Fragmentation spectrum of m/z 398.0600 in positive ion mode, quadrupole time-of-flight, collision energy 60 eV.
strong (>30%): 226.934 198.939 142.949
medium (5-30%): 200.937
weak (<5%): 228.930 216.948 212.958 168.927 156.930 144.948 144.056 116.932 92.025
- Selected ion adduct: [M+H]+
- Which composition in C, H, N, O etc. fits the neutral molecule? C17H20BrNO5
- Give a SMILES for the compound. O=C(c1cc(Br)c2c(c1)OCO2)N1CCOC(COCC2CC2)C1
